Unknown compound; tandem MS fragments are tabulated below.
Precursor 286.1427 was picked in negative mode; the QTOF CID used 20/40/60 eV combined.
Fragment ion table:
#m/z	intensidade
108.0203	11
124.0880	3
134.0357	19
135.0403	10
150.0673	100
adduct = [M-H]-
formula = C13H17N7O
smiles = CC(C)c1cc(NC(=O)Nc2ccn(CCC#N)n2)[nH]n1
name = 1-[1-(2-cyanoethyl)-1H-pyrazol-3-yl]-3-[3-(propan-2-yl)-1H-pyrazol-5-yl]urea
